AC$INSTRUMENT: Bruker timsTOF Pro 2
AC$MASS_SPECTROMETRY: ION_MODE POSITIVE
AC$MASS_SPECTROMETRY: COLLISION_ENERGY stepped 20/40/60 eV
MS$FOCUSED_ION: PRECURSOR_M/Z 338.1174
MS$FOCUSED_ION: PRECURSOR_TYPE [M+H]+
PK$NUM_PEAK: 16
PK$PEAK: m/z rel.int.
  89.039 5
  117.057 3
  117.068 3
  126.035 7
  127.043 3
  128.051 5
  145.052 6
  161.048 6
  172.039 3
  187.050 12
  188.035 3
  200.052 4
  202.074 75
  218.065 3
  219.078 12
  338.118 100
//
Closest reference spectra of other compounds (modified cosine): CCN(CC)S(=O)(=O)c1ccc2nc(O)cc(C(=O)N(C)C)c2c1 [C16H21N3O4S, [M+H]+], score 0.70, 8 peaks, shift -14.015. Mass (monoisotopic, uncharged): 337.1096. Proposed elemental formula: C15H19N3O4S. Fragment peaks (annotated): 202.074 C11H10N2O2+, 187.050 C10H7N2O2+, 126.035 C9H4N+. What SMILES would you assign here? CCN(CC)S(=O)(=O)c1ccc2nc(O)cc(C(=O)NC)c2c1.
